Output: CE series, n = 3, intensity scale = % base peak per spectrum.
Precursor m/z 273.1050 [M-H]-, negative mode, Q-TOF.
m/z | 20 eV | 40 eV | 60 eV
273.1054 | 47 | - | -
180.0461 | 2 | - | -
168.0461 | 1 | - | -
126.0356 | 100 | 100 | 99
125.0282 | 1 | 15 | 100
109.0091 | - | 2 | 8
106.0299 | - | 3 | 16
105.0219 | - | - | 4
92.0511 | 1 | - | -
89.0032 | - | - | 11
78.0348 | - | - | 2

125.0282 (C6H4FNO-) becomes the base peak at high energy, while 126.0356 (C6H5FNO-) holds that role at low energy.
Q: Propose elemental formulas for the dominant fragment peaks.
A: 126.0356 C6H5FNO-; 125.0282 C6H4FNO-; 106.0299 C6H4NO-; 89.0032 C6HO-
Q: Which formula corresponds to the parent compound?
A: C15H15FN2O2
Q: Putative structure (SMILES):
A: O=C(CCCc1ccccn1)Nc1cc(F)ccc1O
